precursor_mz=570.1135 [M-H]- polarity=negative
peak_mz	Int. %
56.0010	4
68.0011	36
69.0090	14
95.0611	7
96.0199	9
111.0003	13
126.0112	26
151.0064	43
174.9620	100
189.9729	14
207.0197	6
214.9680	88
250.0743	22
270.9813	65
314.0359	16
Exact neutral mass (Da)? 571.1212
Assigned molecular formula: C27H27Cl2N5O3S
Which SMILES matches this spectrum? CC(C)C(N=C(NS(=O)(=O)c1ccc(Cl)cc1)N1CC(c2ccccc2)C(c2ccc(Cl)cc2)=N1)C(N)=O
MS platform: Orbitrap ID-X
Collision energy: 60% (normalized)
